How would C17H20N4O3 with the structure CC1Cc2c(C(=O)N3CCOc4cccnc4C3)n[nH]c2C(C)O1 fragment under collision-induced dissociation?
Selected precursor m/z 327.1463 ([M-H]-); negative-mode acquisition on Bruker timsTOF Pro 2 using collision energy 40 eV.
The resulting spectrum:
176.083 100
107.061 37
220.109 32
Ion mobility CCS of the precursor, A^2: 260.1
